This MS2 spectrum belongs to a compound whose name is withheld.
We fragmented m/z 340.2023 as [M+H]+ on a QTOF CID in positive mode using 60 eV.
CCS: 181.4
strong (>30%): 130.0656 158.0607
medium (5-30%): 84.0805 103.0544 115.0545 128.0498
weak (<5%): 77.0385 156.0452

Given [M+H]+, one obtains M = 340.2023 - 1.0073 = 339.1950 Da.
Note: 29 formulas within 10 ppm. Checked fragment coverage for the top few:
C20H25N3O2 +1.0 ppm, 100%
C15H26ClN7 +3.5 ppm, 95%
C13H22FN9O +5.6 ppm, 99%
We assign C20H25N3O2, which fits the MS/MS peaks best (+1.0 ppm; RDBE = 10).
Assigned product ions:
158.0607 C10H8NO+, loss of C10H18N2O
130.0656 C9H8N+, loss of C11H18N2O2
128.0498 C9H6N+, loss of C11H20N2O2
84.0805 C5H10N+, loss of C15H16N2O2; tetrahydropyridinium (piperidine type)
77.0385 C6H5+, loss of C14H21N3O2; phenyl
Annotation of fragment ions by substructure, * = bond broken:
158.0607 *Cc1cc2ccccc2[nH]c1=O
84.0805 *C1CCCN(*)C1
It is 1'-[(2-oxo-1,2-dihydroquinolin-3-yl)methyl]-[1,3'-bipiperidin]-2-one, C20H25N3O2; SMILES string C1(N2CCCCC2=O)CCCN(Cc2cc3ccccc3[nH]c2=O)C1.
